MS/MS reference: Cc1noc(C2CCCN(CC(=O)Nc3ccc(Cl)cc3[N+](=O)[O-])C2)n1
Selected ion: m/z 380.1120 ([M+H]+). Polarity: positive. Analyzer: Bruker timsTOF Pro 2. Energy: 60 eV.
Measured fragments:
ions:
  96.0815: 1.000  # C6H10N+
  137.0715: 0.977  # C7H9N2O+
  180.1138: 0.966  # C9H14N3O+
  124.0758: 0.850  # C7H10NO+
  83.0248: 0.497  # C3H3N2O+
  127.0193: 0.379
  81.0338: 0.342  # C5H5O+
  94.0657: 0.331  # C6H8N+
  69.0454: 0.293  # C3H5N2+
  185.0117: 0.284  # C7H6ClN2O2+
  109.0768: 0.204  # C6H9N2+
  95.0733: 0.185  # C6H9N+
Ion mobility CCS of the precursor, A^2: 193.7
